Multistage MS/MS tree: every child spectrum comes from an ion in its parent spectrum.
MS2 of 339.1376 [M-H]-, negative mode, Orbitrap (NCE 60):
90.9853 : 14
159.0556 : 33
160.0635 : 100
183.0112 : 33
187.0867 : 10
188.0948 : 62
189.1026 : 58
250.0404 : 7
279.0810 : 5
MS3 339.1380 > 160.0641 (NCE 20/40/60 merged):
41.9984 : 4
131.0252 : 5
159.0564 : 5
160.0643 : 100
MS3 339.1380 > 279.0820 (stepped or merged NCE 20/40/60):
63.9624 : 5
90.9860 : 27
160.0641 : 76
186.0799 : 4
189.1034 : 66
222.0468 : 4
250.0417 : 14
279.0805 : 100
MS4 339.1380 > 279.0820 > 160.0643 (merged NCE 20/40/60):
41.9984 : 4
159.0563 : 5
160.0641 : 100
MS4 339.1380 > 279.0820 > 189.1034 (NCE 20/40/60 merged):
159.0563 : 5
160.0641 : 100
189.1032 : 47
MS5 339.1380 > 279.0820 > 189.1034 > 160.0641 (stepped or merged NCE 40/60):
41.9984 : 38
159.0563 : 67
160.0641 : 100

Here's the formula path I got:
C16H23N2O4S- -(C7H15O3S)-> C9H8N2O-
C16H23N2O4S- -(C3H8O)-> C13H15N2O3S- -(C4H7O2S)-> C9H8N2O-
C16H23N2O4S- -(C3H8O)-> C13H15N2O3S- -(C2H2O2S)-> C11H13N2O- -(C2H5)-> C9H8N2O-
FORMULA	C16H24N2O4S
SMILES	CCN1C(=O)CCc2cc(NS(=O)(=O)CCOC(C)C)ccc21
